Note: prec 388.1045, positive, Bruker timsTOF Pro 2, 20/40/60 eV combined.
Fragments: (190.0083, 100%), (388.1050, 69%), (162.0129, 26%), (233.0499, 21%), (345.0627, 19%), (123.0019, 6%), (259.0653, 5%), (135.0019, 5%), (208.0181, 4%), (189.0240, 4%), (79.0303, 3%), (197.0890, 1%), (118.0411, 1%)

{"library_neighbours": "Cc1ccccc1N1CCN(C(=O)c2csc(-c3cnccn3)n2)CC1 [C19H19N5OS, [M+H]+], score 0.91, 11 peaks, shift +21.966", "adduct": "[M+H]+", "candidate_formulas": "C18H15F2N5OS (+1.8 ppm), C20H16ClF2N3O (+5.8 ppm), C10H14ClF4N9O (+6.8 ppm), C13H26NO6PS2 (+8.5 ppm); 147 CHNOPSFCl formulas within 10 ppm", "formula": "C18H15F2N5OS", "precursor_ion": "C18H16F2N5OS+", "smiles": "n1ccncc1-c1nc(C(=O)N2CCN(c3cc(F)ccc3F)CC2)cs1"}
